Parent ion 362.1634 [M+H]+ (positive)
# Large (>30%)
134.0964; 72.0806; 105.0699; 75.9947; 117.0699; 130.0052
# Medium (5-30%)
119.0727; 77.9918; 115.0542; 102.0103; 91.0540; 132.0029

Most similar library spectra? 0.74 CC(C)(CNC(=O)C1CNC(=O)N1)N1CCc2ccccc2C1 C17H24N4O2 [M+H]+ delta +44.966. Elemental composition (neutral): C19H24ClN3O2. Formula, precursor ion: C19H25ClN3O2+. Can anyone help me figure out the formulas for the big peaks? 134.0964 C9H12N+; 130.0052 C5H5ClNO+; 119.0727 C8H9N+; 117.0699 C9H9+; 115.0542 C9H7+; 105.0699 C8H9+; 75.9947 C2H3ClN+; 72.0806 C4H10N+. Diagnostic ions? 91.0540 = benzyl/tropylium. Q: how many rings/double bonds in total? 9. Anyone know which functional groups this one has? amide, tertiary amine, benzene ring, aryl chloride. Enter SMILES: Cc1noc(Cl)c1CC(=O)NCC(C)(C)N1CCc2ccccc2C1. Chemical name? 2-(5-chloro-3-methyl-1,2-oxazol-4-yl)-N-[2-methyl-2-(1,2,3,4-tetrahydroisoquinolin-2-yl)propyl]acetamide. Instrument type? Bruker timsTOF Pro 2. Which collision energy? 60 eV. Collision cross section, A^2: 184.2.
